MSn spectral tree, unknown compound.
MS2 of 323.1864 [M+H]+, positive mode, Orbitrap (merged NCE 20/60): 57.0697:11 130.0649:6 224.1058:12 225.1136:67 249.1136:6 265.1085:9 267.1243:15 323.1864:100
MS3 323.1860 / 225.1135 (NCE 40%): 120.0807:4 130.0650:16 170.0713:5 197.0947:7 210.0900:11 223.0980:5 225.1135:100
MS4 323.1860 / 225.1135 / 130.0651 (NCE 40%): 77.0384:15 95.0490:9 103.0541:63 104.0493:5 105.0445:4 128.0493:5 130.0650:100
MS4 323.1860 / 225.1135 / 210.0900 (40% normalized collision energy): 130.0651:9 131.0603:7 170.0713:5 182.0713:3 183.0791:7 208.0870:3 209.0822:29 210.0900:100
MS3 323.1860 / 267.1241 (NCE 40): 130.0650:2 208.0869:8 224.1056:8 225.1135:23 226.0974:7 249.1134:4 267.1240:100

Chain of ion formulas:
C19H23N4O+, minus C6H10O gives C13H13N4+, minus CH3 gives C12H10N4+
C19H23N4O+, minus C4H8 gives C15H15N4O+
{"formula": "C19H22N4O", "smiles": "Cc1c(-c2cccc(NC(=O)CC(C)(C)C)c2)nc2ncccn12"}
